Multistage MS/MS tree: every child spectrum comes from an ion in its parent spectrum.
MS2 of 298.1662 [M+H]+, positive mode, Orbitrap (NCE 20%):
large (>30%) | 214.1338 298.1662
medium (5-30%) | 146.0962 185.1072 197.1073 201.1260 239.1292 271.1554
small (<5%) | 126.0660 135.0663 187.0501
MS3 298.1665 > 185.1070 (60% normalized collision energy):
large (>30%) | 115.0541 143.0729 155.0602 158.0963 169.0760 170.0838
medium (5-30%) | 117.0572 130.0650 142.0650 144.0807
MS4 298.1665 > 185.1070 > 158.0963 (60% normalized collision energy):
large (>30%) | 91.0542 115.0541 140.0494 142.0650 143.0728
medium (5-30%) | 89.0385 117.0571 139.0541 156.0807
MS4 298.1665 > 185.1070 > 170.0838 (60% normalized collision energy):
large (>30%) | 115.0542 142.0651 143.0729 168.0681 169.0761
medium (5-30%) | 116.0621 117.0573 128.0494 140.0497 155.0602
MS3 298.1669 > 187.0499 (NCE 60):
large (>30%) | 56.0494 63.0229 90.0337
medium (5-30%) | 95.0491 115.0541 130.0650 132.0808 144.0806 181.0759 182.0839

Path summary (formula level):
C16H20N5O+ -(C4H7N3O)-> C12H13N2+ -(CHN)-> C11H12N+
C16H20N5O+ -(C4H7N3O)-> C12H13N2+ -(CH3)-> C11H10N2+
{"formula": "C16H19N5O", "smiles": "Cc1ccc(C)c(-n2ncc(NCc3noc(C)n3)c2C)c1"}
